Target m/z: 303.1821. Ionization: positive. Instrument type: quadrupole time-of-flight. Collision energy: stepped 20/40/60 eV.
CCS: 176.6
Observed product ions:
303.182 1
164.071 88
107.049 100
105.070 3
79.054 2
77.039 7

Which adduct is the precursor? [M+H]+. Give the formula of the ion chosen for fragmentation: C16H23N4O2+. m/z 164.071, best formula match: C9H10NO2+. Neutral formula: C16H22N4O2. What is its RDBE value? 8. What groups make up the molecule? amide; secondary amine; benzene ring; pyrazole. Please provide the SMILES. Cc1cnn(CC(C)NCc2ccc(OCC(N)=O)cc2)c1.
